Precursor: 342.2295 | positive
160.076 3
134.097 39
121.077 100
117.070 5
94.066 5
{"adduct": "[M+H]+", "neutral_mass": "341.2216", "formula": "C19H27N5O", "fragments": "160.076 C10H10NO+; 134.097 C9H12N+; 121.077 C7H9N2+; 117.070 C9H9+; 94.066 C6H8N+", "smiles": "Cc1ccc(C(CNC(=O)NC2CCCc3cn[nH]c32)N(C)C)cc1", "name": "1-[2-(dimethylamino)-2-(4-methylphenyl)ethyl]-3-(4,5,6,7-tetrahydro-1H-indazol-7-yl)urea", "instrument": "Bruker timsTOF Pro 2", "collision_energy": "40 eV", "ccs": "188.2"}
